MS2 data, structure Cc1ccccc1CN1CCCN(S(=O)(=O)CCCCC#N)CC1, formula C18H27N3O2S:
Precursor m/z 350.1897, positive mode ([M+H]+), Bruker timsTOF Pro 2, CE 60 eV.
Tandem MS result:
(77.039 22) "C6H5+"
(79.054 20) "C6H7+"
(103.055 16) "C8H7+"
(105.070 100) "C8H9+"
CCS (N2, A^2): 179.6
